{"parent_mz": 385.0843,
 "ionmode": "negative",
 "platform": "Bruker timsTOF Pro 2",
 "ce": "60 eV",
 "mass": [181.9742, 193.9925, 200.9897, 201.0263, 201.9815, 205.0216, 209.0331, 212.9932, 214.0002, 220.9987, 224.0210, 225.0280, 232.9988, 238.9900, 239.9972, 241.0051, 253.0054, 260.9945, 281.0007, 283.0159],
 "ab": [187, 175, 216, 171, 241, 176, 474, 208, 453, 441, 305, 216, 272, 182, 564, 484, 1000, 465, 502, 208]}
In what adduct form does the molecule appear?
[M-H]-
Which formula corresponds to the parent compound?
C17H17F3N2O3S
In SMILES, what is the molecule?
Cc1ccc(-c2cc(C(F)(F)F)c(C#N)c(SCC(C)(CO)CO)n2)o1
